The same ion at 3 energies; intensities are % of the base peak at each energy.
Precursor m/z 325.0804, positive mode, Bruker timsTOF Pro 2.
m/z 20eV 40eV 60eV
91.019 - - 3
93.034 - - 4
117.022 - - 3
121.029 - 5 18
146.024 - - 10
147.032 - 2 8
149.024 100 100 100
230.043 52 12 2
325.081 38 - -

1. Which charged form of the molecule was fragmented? [M+H]+
2. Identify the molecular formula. C15H11F3N2O3
3. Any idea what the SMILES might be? O=C(c1cccc2c1OCO2)N(CC(F)(F)F)c1ccccn1
